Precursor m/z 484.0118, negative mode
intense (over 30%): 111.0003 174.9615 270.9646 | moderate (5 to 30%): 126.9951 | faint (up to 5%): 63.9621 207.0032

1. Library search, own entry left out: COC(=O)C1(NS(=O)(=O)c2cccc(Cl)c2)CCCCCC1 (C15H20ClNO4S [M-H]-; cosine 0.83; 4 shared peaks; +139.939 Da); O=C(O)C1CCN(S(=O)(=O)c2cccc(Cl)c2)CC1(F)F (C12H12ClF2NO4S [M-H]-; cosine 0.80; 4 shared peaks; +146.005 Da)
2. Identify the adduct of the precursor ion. [M-H]-
3. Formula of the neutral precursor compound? C20H20ClNO5S3
4. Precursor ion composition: C20H19ClNO5S3-
5. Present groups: sulfone; sulfonamide; benzene ring; thiophene; aryl chloride
6. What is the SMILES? CCOc1ccc(S(=O)(=O)NCC(c2cccs2)S(=O)(=O)c2ccc(Cl)cc2)cc1
7. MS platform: Orbitrap ID-X, MSn scans merged into one pseudo-MS2
8. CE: NCE 15/20/40/60 merged
